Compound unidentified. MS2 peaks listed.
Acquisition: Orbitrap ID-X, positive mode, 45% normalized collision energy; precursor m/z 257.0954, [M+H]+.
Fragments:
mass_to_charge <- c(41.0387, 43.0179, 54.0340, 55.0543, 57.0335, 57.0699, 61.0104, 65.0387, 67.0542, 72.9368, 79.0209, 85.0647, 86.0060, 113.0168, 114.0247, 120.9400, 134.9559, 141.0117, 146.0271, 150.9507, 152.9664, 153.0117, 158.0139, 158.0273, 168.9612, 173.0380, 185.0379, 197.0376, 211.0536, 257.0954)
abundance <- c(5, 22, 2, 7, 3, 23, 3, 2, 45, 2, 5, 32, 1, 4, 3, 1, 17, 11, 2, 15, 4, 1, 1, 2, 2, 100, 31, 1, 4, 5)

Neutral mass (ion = [M+H]+): 257.0954 - 1.0073 = 256.0881 Da.
13 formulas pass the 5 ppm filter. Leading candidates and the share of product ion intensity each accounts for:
C11H16N2O3S -0.2 ppm, 88%
C9H10F2N6O -1.1 ppm, 80%
C10H18ClFO4 +1.4 ppm, 70%
C6H17ClN6OS +3.2 ppm, 45%
C12H9FN6 +3.3 ppm, 63%
Since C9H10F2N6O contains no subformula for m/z 141.0117, and C11H16N2O3S yields C5H5N2OS+, the latter is preferred.
Going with C11H16N2O3S here - most fragments fit it, -0.2 ppm off, RDBE 5.
Working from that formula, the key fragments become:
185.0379 C7H9N2O2S+, loss of C4H8O
173.0380 C6H9N2O2S+, loss of C5H8O
141.0117 C5H5N2OS+, loss of C6H12O2
85.0647 C5H9O+, loss of C6H8N2O2S
67.0542 C5H7+, loss of C6H10N2O3S
57.0699 C4H9+, loss of C7H8N2O3S; butyl cation
43.0179 C2H3O+, loss of C9H14N2O2S
Substructures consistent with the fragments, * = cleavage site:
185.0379 *CNc1nc(C)c(C(=O)OC)s1
173.0380 *Nc1nc(C)c(C(=O)OC)s1
141.0117 *Nc1nc(C)c(C(*)=O)s1
85.0647 *CC1CCCO1
Everything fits COC(=O)c1sc(NCC2CCCO2)nc1C, a C11H16N2O3S molecule.
